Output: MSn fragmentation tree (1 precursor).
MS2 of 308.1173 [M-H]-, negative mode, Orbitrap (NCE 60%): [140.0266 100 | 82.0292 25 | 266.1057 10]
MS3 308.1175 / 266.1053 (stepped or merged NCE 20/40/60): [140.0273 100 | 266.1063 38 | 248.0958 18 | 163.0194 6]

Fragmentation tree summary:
C15H19ClN3O2-, minus C2H2O gives C13H17ClN3O-
Based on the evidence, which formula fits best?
C15H20ClN3O2
Proposed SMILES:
CC(=O)N1CCN(CC(=O)Nc2cc(Cl)ccc2C)CC1
Library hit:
2-(4-acetylpiperazin-1-yl)-N-(5-chloro-2-methylphenyl)acetamide
